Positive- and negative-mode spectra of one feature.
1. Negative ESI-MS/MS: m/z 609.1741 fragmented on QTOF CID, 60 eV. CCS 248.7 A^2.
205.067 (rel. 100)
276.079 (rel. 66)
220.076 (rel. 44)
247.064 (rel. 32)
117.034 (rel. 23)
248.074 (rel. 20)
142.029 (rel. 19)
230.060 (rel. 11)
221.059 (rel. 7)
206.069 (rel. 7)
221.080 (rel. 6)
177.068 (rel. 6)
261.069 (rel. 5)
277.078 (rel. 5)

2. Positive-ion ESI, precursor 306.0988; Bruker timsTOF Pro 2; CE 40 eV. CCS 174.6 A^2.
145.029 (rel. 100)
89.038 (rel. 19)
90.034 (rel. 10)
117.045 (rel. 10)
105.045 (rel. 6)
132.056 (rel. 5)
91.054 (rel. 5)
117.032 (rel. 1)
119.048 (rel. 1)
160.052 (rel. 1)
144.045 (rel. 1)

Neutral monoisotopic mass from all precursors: 305.0907 from 609.1741 as [2M-H]-, 305.0915 from 306.0988 as [M+H]+.
What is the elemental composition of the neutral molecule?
C16H11N5O2
Interpreted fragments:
from the [2M-H]- precursor, 220.076 C15H10NO-; 142.029 C9H4NO-; 117.034 C8H5O-
Predicted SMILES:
O=C(Nc1cccc(-c2nn[nH]n2)c1)c1cc2ccccc2o1
